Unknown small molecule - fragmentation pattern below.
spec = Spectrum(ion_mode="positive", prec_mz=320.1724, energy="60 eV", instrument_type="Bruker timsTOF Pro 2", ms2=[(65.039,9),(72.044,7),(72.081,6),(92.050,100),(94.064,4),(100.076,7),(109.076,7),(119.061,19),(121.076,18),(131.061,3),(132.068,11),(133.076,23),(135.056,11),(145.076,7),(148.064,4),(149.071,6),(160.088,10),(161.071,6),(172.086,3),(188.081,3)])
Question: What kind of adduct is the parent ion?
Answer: [M+H]+
Question: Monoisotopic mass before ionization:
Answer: 319.1644
Question: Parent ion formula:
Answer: C15H22N5O3+
Question: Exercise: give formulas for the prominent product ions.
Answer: 135.056 C7H7N2O+; 119.061 C7H7N2+; 109.076 C6H9N2+; 92.050 C6H6N+; 65.039 C5H5+
Question: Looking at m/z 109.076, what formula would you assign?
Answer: C6H9N2+
Question: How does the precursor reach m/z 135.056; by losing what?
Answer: C8H15N3O2
Question: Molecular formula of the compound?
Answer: C15H21N5O3
Question: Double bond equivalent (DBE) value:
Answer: 8
Question: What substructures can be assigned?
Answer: amide, pyridine
Question: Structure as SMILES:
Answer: CCOC(Cn1cc(C(=O)Nc2cc(C)ccn2)nn1)OCC
